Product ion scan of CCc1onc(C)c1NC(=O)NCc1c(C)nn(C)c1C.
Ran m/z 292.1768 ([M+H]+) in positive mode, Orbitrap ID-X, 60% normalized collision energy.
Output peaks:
```text
add_peak(123.0915, 999) <C7H11N2+>
add_peak(166.0975, 209) <C8H12N3O+>
add_peak(56.0128, 170) <C2H2NO+>
add_peak(111.0914, 166) <C6H11N2+>
add_peak(56.0493, 125) <C3H6N+>
add_peak(109.0758, 103) <C6H9N2+>
add_peak(91.0539, 48)
add_peak(82.0648, 44) <C5H8N+>
```
